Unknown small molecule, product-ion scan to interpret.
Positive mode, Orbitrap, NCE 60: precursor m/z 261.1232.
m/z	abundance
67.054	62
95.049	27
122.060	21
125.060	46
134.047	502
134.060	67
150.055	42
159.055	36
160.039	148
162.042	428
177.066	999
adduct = [M+H]+
formula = C14H16N2O3
smiles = COc1ccc2c(=O)n(CC3(O)CCC3)cnc2c1
